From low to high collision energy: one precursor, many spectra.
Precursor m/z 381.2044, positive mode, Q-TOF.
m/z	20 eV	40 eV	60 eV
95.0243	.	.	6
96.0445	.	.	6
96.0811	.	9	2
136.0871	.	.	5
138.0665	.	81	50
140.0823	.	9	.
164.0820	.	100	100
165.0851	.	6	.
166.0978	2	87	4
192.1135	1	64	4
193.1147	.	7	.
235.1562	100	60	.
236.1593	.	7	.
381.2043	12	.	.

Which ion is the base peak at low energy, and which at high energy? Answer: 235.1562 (C12H19N4O+) and 164.0820 (C8H10N3O+), respectively.
{"adduct": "[M+H]+", "formula": "C20H24N6O2", "smiles": "CCOc1ccnc(N2CCN(C(C)c3nc4ccccc4c(=O)[nH]3)CC2)n1"}
